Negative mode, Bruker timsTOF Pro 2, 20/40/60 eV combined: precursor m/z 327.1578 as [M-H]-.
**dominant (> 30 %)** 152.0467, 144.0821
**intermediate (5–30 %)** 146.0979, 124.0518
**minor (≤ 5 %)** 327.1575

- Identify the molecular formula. C16H20N6O2
- Compound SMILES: O=C(C(C)NC(=O)Cn1cnnn1)N1CCc2cc(C)c(C)cc21
- Any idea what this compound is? N-[(2S)-1-(5,6-dimethyl-2,3-dihydro-1H-indol-1-yl)-1-oxopropan-2-yl]-2-(1H-1,2,3,4-tetrazol-1-yl)acetamide
